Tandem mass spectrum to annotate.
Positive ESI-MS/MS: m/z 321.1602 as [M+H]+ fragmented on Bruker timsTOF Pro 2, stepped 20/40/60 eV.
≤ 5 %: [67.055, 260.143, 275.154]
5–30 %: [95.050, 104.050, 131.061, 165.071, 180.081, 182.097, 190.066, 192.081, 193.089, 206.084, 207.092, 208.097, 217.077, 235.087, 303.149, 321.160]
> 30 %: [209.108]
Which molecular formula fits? C20H20N2O2. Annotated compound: 2-cyclobutyl-2-hydroxy-N-(2-phenyl-1H-indol-3-yl)acetamide. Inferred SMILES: O=C(Nc1c(-c2ccccc2)[nH]c2ccccc12)C(O)C1CCC1.
